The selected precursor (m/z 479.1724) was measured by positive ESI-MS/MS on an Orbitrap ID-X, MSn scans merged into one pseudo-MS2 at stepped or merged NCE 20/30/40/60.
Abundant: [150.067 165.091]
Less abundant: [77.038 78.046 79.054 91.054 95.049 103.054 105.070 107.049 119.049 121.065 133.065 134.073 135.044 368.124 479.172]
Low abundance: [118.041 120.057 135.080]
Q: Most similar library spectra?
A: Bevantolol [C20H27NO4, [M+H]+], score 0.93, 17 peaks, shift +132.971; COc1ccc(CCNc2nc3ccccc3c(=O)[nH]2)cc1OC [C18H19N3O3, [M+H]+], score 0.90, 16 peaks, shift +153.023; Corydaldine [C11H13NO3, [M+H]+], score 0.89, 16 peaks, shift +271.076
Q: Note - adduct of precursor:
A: [M+H]+
Q: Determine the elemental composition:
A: C25H23FN4O5
Q: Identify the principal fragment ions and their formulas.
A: 368.124 C19H18N3O5+; 165.091 C10H13O2+; 135.044 C8H7O2+; 107.049 C7H7O+; 103.054 C8H7+; 91.054 C7H7+; 79.054 C6H7+; 77.038 C6H5+
Q: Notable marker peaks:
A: 121.065 = methoxybenzyl; 107.049 = hydroxybenzyl; 91.054 = benzyl/tropylium; 77.038 = phenyl
Q: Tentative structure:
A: COc1ccc(CCn2c(=O)c3ncccc3n(CC(=O)Nc3ccc(F)cc3)c2=O)cc1OC
